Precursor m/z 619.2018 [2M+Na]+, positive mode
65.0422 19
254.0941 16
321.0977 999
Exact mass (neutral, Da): 298.1066. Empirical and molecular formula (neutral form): C15H14N4O3. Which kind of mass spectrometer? Bruker timsTOF Pro 2. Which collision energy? 40 eV. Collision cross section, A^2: 223.8.
